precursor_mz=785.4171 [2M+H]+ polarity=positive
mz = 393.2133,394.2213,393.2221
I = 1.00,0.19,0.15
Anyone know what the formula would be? C19H28N4O5. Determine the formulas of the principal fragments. 393.2133 C19H29N4O5+. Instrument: Bruker timsTOF Pro 2. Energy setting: 20 eV. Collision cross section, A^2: 271.6.
